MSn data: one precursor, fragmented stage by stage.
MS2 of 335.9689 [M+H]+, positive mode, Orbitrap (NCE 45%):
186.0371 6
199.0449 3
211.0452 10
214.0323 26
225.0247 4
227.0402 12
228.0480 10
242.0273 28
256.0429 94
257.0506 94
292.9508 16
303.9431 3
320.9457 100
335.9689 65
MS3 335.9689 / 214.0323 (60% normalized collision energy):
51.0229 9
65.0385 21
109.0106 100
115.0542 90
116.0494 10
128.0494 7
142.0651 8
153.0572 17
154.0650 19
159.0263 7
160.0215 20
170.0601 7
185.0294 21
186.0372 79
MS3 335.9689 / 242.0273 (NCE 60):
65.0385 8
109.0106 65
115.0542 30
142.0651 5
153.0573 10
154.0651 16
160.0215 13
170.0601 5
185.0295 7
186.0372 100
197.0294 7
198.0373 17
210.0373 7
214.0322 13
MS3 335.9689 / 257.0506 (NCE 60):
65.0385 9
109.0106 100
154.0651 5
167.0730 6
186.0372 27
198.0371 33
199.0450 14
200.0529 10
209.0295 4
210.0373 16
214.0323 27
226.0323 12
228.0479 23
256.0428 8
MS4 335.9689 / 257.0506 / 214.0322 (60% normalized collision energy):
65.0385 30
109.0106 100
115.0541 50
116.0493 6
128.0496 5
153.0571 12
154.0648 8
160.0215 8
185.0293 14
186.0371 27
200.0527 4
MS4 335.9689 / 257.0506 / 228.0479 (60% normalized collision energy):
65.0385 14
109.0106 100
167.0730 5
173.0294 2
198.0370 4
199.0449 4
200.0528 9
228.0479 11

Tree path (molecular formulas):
C14H11BrNO2S+, minus C2H3BrO gives C12H8NOS+
C14H11BrNO2S+, minus CH3Br gives C13H8NO2S+
C14H11BrNO2S+, minus Br gives C14H11NO2S+, minus C2H3O gives C12H8NOS+
C14H11BrNO2S+, minus Br gives C14H11NO2S+, minus CHO gives C13H10NOS+
- Proposed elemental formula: C14H10BrNO2S
- Proposed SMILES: COc1cc(-c2nc3ccccc3s2)cc(Br)c1O
